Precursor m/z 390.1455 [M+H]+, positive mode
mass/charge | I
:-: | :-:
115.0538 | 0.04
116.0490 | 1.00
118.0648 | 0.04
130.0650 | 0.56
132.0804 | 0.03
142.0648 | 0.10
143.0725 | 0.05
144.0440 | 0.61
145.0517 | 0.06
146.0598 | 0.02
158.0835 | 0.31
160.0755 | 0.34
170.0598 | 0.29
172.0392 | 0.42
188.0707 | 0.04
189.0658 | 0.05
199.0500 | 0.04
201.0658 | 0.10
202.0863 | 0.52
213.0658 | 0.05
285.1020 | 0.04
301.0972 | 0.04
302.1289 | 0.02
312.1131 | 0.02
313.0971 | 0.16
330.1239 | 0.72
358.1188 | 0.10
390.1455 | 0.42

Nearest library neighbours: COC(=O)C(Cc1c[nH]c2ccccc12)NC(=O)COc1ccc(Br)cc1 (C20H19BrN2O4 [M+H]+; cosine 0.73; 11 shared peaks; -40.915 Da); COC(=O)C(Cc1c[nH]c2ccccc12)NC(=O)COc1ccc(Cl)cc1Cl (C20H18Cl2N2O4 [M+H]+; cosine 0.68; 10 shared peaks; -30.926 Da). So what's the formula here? C22H19N3O4. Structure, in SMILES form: COC(=O)C(Cc1c[nH]c2ccccc12)NC(=O)c1cc(=O)[nH]c2ccccc12. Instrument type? Orbitrap ID-X. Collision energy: merged NCE 20/30/60.
